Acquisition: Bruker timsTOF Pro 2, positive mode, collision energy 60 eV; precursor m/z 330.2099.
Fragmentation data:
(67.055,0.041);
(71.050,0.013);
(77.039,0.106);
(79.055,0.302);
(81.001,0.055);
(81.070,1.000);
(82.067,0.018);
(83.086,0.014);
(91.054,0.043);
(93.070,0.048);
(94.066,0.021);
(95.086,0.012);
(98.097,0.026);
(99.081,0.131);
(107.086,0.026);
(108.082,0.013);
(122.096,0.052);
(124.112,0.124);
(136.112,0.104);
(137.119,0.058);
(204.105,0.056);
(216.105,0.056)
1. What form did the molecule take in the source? [M+H]+
2. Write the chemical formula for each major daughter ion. 216.105 C10H18NO2S+, 137.119 C9H15N+, 136.112 C9H14N+, 124.112 C8H14N+, 99.081 C6H11O+, 81.070 C6H9+, 79.055 C6H7+, 77.039 C6H5+
3. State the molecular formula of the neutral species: C17H31NO3S
4. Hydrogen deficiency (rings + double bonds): 3
5. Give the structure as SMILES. CS(=O)(=O)C1CCCCC1NC1CCOC2(CCCCC2)C1
